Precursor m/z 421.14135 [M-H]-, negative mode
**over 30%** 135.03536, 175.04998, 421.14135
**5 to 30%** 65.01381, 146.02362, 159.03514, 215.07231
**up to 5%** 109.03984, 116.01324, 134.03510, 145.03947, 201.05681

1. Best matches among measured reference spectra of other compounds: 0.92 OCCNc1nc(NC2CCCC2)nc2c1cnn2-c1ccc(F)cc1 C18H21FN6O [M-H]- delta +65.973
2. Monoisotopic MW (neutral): 422.1503
3. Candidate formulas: C14H24F2N8OS2 (+0.9 ppm), C15H24ClFN6O5 (+1.3 ppm), C21H19FN6O3 (-3.9 ppm); 103 CHNOPSFCl formulas within 5 ppm
4. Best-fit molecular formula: C21H19FN6O3
5. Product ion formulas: 116.01324 C7H2NO-
6. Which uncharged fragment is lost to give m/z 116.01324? C14H16FN5O2
7. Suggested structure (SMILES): OCCNc1nc(NCc2ccc3c(c2)OCO3)nc2c1cnn2-c1ccc(F)cc1
8. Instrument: Orbitrap ID-X
9. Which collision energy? stepped or merged NCE 20/45/60
